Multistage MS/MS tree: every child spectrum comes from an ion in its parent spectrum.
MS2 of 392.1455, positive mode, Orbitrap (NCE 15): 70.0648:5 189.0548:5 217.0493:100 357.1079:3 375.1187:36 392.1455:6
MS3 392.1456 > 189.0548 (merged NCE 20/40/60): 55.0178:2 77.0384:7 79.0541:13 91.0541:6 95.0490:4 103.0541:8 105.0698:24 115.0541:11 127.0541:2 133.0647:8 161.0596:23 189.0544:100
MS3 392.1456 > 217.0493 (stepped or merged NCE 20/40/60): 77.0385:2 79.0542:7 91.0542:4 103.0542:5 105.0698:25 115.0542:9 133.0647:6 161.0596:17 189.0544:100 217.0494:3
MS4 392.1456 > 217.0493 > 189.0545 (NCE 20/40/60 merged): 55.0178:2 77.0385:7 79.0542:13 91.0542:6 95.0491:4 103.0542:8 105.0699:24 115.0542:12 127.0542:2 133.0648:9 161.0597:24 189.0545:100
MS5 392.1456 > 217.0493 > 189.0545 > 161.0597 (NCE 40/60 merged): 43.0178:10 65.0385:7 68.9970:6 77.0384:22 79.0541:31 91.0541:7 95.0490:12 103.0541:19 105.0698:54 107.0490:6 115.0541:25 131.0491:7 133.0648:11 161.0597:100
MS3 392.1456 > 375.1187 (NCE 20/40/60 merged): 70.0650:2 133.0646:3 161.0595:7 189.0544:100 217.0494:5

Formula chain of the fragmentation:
C18H22N3O7+ -(C7H13N3O4)-> C11H9O3+
C18H22N3O7+ -(C6H13N3O3)-> C12H9O4+ -(CO)-> C11H9O3+ -(CO)-> C10H9O2+
C18H22N3O7+ -(H3N)-> C18H19N2O7+
Adduct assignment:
[M+H]+
Formula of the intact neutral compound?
C18H21N3O7
Which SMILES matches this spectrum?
Cc1c(CC(=O)NC(CCCNC(N)=O)C(=O)O)c(=O)oc2cc(O)ccc12
Which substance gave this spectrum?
EiM07-20341
